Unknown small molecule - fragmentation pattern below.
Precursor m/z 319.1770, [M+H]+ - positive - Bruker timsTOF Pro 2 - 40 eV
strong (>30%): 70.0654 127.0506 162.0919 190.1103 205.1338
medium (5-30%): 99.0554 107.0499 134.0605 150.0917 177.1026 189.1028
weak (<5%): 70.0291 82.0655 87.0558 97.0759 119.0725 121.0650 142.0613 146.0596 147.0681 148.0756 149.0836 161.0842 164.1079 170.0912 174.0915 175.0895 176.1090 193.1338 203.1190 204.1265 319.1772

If [M+H]+ is correct, the neutral compound is 319.1770 - 1.0073 = 318.1697 Da.
With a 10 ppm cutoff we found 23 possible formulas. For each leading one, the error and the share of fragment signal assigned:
C16H22N4O3 +1.7 ppm, 98%
C10H23N8O2P +4.9 ppm, 99%
C9H19FN10O2 +6.5 ppm, 99%
C14H21F3N4O +9.4 ppm, 83%
C11H20F2N8O -9.7 ppm, 84%
Coverage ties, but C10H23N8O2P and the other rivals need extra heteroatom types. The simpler C16H22N4O3 is right (+1.7 ppm; RDBE 8).
What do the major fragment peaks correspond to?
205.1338 C12H17N2O+, loss of C4H6N2O2
190.1103 C11H14N2O+, loss of C5H9N2O2
162.0919 C10H12NO+, loss of C6H11N3O2
127.0506 C5H7N2O2+, loss of C11H16N2O
70.0654 C4H8N+, loss of C12H15N3O3
Compound: COc1cccc(N2CCN(CC(=O)N3CCNC3=O)CC2)c1; Formula: C16H22N4O3
